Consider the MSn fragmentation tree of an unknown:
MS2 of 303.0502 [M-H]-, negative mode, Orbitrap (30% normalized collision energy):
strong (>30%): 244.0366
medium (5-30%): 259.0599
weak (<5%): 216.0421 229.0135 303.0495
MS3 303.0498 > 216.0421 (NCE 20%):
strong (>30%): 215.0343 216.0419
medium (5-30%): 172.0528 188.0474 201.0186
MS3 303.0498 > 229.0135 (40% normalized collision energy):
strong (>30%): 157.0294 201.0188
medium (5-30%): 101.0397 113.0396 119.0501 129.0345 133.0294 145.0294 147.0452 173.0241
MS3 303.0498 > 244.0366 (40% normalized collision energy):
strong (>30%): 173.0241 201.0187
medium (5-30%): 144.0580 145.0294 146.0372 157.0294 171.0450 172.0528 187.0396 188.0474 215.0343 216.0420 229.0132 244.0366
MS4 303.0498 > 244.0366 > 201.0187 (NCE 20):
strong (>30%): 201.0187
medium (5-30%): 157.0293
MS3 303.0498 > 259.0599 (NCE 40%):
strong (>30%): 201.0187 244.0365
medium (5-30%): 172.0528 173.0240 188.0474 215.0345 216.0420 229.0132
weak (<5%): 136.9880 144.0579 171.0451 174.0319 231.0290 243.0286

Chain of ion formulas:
C15H11O7- -(C3H3O3)-> C12H8O4-
C15H11O7- -(C3H6O2)-> C12H5O5-
C15H11O7- -(C2H3O2)-> C13H8O5- -(C2H3O)-> C11H5O4-
C15H11O7- -(CO2)-> C14H11O5-
Formula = C15H12O7
Class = Benzopyrans / 1-benzopyrans
Smiles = COc1cc2oc3c(c(=O)c2c(C(=O)O)c1O)COC(C)=C3
